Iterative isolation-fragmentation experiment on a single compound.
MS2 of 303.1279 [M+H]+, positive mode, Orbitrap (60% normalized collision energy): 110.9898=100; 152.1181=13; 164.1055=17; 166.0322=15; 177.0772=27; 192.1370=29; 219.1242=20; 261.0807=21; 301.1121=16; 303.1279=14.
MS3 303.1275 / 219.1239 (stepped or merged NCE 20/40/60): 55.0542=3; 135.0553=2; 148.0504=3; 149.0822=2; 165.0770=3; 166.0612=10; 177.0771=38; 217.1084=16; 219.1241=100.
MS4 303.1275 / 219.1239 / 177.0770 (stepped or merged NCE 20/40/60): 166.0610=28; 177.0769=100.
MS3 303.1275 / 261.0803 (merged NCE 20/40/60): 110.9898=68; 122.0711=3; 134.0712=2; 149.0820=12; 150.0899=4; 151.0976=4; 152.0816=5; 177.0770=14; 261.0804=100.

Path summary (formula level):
C15H19N4OS+, minus C4H4S gives C11H15N4O+, minus C3H6 gives C8H9N4O+
C15H19N4OS+, minus C3H6 gives C12H13N4OS+
Composition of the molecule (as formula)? C15H18N4OS
Please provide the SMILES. Cc1nc(N2CCCC2)nc(C)c1NC(=O)c1cccs1
